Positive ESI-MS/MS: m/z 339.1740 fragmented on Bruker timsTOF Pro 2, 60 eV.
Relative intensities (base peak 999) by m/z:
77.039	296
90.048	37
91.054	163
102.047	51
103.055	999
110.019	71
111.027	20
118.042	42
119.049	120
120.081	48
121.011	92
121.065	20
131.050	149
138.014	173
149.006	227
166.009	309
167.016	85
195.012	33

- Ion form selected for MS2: [M+H]+
- Calculated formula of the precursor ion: C17H27N2O3S+
- Assign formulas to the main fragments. 166.009 C8H6O2S+, 149.006 C8H5OS+, 138.014 C7H6OS+, 103.055 C8H7+, 77.039 C6H5+
- Predicted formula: C17H26N2O3S
- Structure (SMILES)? CC(C)CCN(C(=O)c1cc(S(N)(=O)=O)c(C)cc1C)C1CC1
